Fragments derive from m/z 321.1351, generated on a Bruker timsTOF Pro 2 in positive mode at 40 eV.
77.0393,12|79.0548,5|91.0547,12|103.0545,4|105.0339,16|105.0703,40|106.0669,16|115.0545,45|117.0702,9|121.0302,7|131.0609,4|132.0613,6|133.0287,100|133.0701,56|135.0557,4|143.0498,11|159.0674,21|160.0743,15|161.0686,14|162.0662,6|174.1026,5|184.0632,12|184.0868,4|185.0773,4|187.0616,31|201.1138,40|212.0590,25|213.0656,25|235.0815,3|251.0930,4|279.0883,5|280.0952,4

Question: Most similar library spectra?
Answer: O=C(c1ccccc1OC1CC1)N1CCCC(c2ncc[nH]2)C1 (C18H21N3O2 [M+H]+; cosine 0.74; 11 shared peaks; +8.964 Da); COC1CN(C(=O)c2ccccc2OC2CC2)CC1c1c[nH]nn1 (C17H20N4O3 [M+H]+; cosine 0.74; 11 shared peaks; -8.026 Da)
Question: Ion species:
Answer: [M+H]+
Question: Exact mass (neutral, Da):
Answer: 320.1273
Question: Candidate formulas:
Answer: C18H16N4O2 (+1.6 ppm), C8H23ClFN6O2P (-4.5 ppm), C15H26ClO3P (-9.3 ppm), C9H23F2N4O2PS (+9.6 ppm); 54 CHNOPSFCl formulas within 10 ppm
Question: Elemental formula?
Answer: C18H16N4O2
Question: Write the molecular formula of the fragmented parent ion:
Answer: C18H17N4O2+
Question: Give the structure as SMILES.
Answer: O=C(Nc1cnccc1-n1cccn1)c1ccccc1OC1CC1
Question: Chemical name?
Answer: 2-cyclopropoxy-N-[4-(1H-pyrazol-1-yl)pyridin-3-yl]benzamide
